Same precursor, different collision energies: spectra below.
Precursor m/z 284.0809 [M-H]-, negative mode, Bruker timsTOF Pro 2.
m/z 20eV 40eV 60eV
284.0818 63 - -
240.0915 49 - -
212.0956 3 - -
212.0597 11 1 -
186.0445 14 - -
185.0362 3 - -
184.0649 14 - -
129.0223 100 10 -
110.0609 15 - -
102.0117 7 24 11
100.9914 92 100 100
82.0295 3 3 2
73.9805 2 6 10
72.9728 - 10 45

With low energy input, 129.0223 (C5H6ClN2-) is the prominent product ion; with high energy input, 100.9914 (C3H2ClN2-) is.
Major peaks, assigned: 240.0915 C11H15ClN3O-, 212.0597 C9H11ClN3O-, 186.0445 C7H9ClN3O-, 184.0649 C8H11ClN3-, 129.0223 C5H6ClN2-, 110.0609 C6H8NO-, 100.9914 C3H2ClN2-. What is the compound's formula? C12H16ClN3O3. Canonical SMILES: CCn1ncc(Cl)c1C(=O)N(CC(=O)O)C1CCC1.
